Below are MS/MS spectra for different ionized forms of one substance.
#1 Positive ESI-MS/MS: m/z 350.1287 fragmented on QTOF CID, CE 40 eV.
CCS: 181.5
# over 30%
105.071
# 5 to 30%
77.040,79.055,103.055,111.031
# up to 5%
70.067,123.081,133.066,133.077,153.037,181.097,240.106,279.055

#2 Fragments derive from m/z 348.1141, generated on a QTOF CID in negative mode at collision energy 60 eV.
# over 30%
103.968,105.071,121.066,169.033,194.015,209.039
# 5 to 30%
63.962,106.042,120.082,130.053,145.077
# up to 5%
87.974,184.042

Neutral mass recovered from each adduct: 349.1214 from 350.1287 as [M+H]+; 349.1214 from 348.1141 as [M-H]-.
Formula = C15H19N5O3S
Fragments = from the [M+H]+ precursor, 111.031 C3H3N4O+; 105.071 C8H9+; 103.055 C8H7+; 79.055 C6H7+; 77.040 C6H5+
Smiles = CCc1cccc(S(=O)(=O)Nc2[nH]nnc2C(=O)N2CCCC2)c1
Name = 3-ethyl-N-[4-(pyrrolidine-1-carbonyl)-1H-1,2,3-triazol-5-yl]benzene-1-sulfonamide
